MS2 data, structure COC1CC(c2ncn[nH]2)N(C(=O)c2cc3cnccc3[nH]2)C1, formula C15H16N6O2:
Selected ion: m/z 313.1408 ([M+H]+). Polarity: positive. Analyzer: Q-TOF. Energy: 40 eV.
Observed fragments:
# ProductMz	intensity
100.077	2
117.046	34
137.083	3
145.041	100
163.051	2
169.110	8
